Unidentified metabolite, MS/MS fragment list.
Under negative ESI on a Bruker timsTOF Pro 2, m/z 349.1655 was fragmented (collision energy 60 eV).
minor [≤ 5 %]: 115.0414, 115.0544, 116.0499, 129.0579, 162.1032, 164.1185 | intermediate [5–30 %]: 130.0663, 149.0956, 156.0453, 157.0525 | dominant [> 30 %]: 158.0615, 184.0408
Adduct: [M-H]-
Formula: C20H22N4O2
Name: N-(3-cyclopentyl-1-methyl-1H-pyrazol-5-yl)-2-(2-oxo-1,2-dihydroquinolin-3-yl)acetamide
Smiles: Cn1nc(C2CCCC2)cc1NC(=O)Cc1cc2ccccc2[nH]c1=O
